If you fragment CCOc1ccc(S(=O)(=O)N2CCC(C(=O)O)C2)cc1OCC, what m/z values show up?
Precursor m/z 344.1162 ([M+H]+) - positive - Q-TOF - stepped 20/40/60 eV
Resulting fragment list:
344.117:19 (C15H22NO6S+)
326.106:25 (C15H20NO5S+)
246.150:44
229.054:73 (C10H13O4S+)
181.086:19
165.092:100 (C10H13O2+)
153.055:12
125.024:23
109.065:17 (C7H9O+)
98.060:11 (C5H8NO+)
91.055:21 (C7H7+)
81.070:7
CCS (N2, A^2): 180.2
